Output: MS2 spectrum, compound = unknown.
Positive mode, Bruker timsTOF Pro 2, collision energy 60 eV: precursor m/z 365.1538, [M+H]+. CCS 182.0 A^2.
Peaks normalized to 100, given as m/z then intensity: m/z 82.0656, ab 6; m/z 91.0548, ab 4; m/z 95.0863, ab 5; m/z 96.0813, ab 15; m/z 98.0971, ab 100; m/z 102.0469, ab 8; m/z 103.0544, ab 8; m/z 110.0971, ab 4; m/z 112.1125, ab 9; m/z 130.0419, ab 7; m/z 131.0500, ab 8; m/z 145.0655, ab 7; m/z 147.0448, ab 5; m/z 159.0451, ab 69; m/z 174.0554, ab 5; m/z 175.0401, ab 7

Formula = C18H24N2O4S
Smiles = CC1CCCN(C(=O)c2oc3ccccc3c2CS(C)(=O)=O)C1CN
